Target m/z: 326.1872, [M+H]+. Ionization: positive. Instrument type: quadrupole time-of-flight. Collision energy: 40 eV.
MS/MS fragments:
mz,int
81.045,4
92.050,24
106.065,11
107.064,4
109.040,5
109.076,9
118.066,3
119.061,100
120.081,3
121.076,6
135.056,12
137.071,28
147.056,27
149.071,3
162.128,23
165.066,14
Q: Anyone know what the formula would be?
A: C19H23N3O2
Q: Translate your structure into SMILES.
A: [nH]1cc(C(=O)N2CC(C(C)C)c3ccccc32)c(C2CCOC2)n1
Q: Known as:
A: 1-[3-(oxolan-3-yl)-1H-pyrazole-4-carbonyl]-3-(propan-2-yl)-2,3-dihydro-1H-indole
